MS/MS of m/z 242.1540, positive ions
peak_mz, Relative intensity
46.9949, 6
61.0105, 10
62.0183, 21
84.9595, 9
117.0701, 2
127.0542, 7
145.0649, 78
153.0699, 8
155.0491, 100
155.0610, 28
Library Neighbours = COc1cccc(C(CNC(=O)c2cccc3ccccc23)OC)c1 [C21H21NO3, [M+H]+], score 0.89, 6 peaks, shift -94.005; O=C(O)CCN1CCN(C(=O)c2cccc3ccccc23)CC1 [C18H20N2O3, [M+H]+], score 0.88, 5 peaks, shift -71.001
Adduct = [M]+
Formula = C16H20NO+
Smiles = c1cc2ccccc2cc1C(=O)CC[N+](C)(C)C
Name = beta-NETA
Instrument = Orbitrap ID-X
Collision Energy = NCE 60
